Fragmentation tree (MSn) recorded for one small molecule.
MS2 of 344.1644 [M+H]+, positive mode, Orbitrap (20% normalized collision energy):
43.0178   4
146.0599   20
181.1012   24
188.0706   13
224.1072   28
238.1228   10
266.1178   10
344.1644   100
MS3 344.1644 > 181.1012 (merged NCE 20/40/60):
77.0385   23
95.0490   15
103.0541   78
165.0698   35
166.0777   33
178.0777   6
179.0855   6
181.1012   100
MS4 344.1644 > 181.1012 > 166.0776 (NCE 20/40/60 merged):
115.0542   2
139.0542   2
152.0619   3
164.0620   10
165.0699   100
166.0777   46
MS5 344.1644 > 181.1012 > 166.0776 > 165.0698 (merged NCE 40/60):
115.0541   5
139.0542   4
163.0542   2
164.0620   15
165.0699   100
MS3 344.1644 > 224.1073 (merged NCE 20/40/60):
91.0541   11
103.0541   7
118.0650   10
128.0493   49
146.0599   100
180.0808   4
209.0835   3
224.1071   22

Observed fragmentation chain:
C23H22NO2+ -(C9H9NO2)-> C14H13+ -(CH3)-> C13H10+ -(H)-> C13H9+
C23H22NO2+ -(C8H8O)-> C15H14NO+
{"formula": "C23H21NO2", "smiles": "CC(=O)c1cccc(NC(=O)C(C)(c2ccccc2)c2ccccc2)c1"}
